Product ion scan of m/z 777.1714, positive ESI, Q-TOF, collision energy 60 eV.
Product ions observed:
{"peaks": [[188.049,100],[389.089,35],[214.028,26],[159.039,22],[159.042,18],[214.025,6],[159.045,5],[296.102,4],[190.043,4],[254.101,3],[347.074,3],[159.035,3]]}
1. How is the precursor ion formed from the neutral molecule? [2M+H]+
2. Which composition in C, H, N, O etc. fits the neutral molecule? C15H15F3N4O3S
3. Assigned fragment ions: 188.049 C6H10N3O2S+, 159.042 C8H6F3+
4. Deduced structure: CNS(=O)(=O)c1ccc(NC(=O)NCc2cccc(C(F)(F)F)c2)nc1
5. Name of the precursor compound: 3-[5-(methylsulfamoyl)pyridin-2-yl]-1-{[3-(trifluoromethyl)phenyl]methyl}urea
